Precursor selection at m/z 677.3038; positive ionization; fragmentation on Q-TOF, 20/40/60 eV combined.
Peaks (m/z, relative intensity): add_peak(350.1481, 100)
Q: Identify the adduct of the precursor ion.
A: [2M+Na]+
Q: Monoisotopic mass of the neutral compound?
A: 327.1583
Q: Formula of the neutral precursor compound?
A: C18H21N3O3
